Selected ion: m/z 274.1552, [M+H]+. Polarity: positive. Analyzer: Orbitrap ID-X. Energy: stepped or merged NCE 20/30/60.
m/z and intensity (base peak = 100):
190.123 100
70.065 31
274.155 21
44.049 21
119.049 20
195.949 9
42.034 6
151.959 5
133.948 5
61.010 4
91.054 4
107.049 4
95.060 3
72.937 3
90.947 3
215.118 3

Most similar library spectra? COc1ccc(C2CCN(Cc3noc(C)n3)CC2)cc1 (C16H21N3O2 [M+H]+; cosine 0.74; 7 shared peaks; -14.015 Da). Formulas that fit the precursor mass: C7H21ClFN7O (-0.3 ppm), C15H19N3O2 (+0.7 ppm), C8H19N9S (-1.8 ppm), C12H23ClF3N (+3.0 ppm), C10H20ClN7 (+3.9 ppm); 7 CHNOPSFCl formulas within 5 ppm. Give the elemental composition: C15H19N3O2. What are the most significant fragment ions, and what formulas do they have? 190.123 C12H16NO+, 119.049 C8H7O+, 107.049 C7H7O+, 91.054 C7H7+, 70.065 C4H8N+, 44.049 C2H6N+, 42.034 C2H4N+. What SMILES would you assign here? Cc1nc(CN2CCC(c3ccc(O)cc3)CC2)no1.
